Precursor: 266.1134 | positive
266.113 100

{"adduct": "[M+H]+", "neutral_mass": "265.1063", "formula": "C12H15N3O4", "instrument": "Orbitrap ID-X", "collision_energy": "20% (normalized)"}
